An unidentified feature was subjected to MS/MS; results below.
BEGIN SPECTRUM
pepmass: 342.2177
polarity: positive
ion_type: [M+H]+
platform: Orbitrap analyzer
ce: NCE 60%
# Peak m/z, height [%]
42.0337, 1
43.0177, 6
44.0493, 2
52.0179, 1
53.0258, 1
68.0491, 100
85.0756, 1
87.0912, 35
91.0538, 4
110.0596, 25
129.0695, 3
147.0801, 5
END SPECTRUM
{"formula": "C20H27N3O2", "smiles": "c1(CN2CCN(C(=O)CCCc3ccccc3)CC2)c(C)noc1C"}
